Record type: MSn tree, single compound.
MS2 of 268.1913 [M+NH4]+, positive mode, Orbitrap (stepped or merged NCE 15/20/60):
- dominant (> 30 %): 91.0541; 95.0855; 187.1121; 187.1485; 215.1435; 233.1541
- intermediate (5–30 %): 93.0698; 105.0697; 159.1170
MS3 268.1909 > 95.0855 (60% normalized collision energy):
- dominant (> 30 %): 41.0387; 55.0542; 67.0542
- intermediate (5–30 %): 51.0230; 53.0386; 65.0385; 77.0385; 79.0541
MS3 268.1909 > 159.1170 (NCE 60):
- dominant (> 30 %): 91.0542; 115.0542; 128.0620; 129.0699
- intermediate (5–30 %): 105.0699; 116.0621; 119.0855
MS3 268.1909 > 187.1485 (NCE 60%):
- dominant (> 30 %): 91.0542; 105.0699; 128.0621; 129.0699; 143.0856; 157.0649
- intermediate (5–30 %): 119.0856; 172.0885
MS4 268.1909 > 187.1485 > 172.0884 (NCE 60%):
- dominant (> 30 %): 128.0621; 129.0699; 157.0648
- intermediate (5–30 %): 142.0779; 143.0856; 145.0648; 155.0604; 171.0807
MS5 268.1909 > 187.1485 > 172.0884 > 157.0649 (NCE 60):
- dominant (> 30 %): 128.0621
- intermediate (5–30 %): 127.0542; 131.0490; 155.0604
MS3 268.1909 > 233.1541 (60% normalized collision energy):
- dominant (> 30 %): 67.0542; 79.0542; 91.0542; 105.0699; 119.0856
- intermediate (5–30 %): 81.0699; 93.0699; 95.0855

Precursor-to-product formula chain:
C15H26NO3+ -(C8H15NO3)-> C7H11+
C15H26NO3+ -(C3H11NO3)-> C12H15+
C15H26NO3+ -(CH7NO3)-> C14H19+
C15H26NO3+ -(H5NO)-> C15H21O2+
Question: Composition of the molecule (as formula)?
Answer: C15H22O3
Question: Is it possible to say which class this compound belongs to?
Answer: Prenol lipids / Terpene lactones
Question: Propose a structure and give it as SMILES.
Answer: C=CC(C)(O)CCC=C(C)C1CC=C(C)C(=O)O1
